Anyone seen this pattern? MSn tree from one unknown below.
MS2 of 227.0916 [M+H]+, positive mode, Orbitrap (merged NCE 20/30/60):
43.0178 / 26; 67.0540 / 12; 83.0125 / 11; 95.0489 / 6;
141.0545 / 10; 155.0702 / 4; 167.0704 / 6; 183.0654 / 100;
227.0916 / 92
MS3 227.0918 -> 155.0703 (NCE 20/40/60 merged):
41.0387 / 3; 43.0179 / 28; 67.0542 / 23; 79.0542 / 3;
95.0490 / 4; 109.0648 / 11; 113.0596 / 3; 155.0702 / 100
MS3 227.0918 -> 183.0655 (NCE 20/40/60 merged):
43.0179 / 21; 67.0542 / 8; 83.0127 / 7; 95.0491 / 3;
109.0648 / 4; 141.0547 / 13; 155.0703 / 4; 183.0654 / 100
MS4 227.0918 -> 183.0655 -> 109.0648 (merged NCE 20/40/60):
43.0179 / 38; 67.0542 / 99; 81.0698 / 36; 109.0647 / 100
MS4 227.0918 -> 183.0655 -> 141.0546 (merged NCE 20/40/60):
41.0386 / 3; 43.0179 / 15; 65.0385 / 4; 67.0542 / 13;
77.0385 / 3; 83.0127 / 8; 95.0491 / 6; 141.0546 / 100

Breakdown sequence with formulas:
C11H15O5+ -(C3H4O2)-> C8H11O3+
C11H15O5+ -(C2H4O)-> C9H11O4+ -(C2H2O3)-> C7H9O+
C11H15O5+ -(C2H4O)-> C9H11O4+ -(C2H2O)-> C7H9O3+
Formula	C11H14O5
Class	Organoheterocyclic compounds > Pyrans > Pyranones and derivatives
Smiles	Cc1c(O)c2c(oc1=O)C(C)(O)C(C)OC2
